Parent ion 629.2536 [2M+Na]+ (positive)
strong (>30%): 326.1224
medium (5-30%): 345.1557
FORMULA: C14H17N5O3
INSTRUMENT: Bruker timsTOF Pro 2
COLLISION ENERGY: 20/40 eV combined
CCS: 236.0
